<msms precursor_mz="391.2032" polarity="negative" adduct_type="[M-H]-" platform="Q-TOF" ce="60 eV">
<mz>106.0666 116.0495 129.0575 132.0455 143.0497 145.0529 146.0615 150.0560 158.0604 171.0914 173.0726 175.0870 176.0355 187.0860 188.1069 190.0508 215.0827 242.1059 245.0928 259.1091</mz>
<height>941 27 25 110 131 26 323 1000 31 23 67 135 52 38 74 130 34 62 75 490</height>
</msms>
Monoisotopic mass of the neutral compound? 392.2100. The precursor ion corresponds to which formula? C24H27N2O3-. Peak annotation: 259.1091 C14H15N2O3-, 146.0615 C9H8NO-, 106.0666 C7H8N-. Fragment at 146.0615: C9H8NO-. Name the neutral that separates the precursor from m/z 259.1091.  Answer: C10H12. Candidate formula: C24H28N2O3. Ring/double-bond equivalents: 12. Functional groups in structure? amide, benzene ring, morpholine. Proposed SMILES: Cc1c(NC(=O)CC2CCCc3ccccc32)cccc1C(=O)N1CCOCC1.
